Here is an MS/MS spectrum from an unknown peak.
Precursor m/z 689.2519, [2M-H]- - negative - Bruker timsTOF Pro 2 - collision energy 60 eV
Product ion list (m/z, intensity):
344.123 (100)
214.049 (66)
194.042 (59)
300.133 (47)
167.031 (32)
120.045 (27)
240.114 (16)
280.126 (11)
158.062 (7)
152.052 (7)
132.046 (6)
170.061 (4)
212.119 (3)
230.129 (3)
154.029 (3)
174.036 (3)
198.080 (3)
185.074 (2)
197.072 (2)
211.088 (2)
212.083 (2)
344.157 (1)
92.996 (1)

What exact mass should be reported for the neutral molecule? 345.1300
Precursor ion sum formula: C30H35F6N6O6-
Can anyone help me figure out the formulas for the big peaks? 344.123 C15H17F3N3O3-, 214.049 C10H7F3NO-, 194.042 C10H6F2NO-
Assignment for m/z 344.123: C15H17F3N3O3-
Which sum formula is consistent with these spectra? C15H18F3N3O3
From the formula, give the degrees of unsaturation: 7
Which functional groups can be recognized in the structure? carboxylic acid, amide, secondary amine, tertiary amine, benzene ring, piperazine, trifluoromethyl
Candidate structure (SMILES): O=C(O)c1ccc(C(=O)NCC(N2CCNCC2)C(F)(F)F)cc1
